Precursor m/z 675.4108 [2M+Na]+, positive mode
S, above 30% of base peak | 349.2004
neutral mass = 326.2107
formula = C19H26N4O
fragments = 349.2004 C19H26N4NaO+
instrument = Bruker timsTOF Pro 2
collision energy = stepped 20/40/60 eV
ccs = 253.1
